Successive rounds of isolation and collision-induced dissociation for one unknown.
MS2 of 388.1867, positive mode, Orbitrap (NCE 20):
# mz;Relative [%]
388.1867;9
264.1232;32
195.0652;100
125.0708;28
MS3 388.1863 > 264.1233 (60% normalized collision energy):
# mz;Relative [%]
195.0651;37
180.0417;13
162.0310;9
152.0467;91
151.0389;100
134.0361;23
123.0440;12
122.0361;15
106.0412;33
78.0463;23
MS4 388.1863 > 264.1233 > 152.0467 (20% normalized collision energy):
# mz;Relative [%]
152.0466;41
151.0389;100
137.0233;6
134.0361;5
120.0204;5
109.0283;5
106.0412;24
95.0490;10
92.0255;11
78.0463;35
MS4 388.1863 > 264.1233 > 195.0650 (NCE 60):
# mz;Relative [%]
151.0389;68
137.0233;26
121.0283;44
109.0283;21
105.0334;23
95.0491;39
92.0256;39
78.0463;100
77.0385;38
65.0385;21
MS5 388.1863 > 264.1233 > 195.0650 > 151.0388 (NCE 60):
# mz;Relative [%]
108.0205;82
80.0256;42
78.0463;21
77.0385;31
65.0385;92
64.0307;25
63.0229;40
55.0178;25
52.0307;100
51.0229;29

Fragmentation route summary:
C20H26N3O5+ -(C6H8N2O)-> C14H18NO4+ -(C6H10NO)-> C8H8O3+
C20H26N3O5+ -(C6H8N2O)-> C14H18NO4+ -(C4H7N)-> C10H11O4+ -(C2H4O)-> C8H7O3+
adduct: [M+H]+
formula: C20H25N3O5
smiles: COc1ccc(C(=O)N2CCC(Oc3cc(C)nc(C)n3)C2)c(OC)c1OC
